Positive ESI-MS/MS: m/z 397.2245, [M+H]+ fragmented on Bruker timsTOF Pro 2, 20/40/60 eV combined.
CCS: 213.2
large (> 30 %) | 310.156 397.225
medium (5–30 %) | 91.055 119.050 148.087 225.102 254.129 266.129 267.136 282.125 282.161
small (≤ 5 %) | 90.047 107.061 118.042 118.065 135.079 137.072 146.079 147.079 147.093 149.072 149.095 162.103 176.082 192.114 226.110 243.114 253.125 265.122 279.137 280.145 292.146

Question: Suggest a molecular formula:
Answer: C22H28N4O3
Question: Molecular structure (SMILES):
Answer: Cc1nc(N2CCOCC2)ccc1NC(=O)c1cccc(CN2CCOCC2)c1
Question: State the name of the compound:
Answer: N-[2-methyl-6-(morpholin-4-yl)pyridin-3-yl]-3-[(morpholin-4-yl)methyl]benzamide
